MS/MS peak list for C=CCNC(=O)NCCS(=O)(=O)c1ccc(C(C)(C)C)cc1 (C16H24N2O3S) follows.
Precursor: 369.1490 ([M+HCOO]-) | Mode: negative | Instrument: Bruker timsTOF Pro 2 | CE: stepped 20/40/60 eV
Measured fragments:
strong (>30%): 99.057 [C4H7N2O-] 197.064 [C10H13O2S-] 211.080 [C11H15O2S-]
medium (5-30%): 78.986 [CH3O2S-] 188.013 252.016 311.126 369.148
weak (<5%): 111.057 [C5H7N2O-] 179.019 190.013
